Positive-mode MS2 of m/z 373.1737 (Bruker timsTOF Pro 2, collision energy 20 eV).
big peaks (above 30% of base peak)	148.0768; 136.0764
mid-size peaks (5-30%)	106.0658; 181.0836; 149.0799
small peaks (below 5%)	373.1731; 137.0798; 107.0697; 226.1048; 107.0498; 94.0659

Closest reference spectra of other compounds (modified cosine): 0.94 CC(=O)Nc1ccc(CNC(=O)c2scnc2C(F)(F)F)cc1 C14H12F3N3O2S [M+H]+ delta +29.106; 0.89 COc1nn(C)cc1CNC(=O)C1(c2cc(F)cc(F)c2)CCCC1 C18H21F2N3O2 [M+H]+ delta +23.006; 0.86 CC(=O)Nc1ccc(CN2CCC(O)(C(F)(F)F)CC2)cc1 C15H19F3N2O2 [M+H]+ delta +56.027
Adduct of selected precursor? [M+H]+
What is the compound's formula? C21H22F2N2O2
Which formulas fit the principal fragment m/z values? 181.0836 C11H11F2+
Structural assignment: CC(=O)Nc1ccc(CNC(=O)C2(c3cc(F)cc(F)c3)CCCC2)cc1
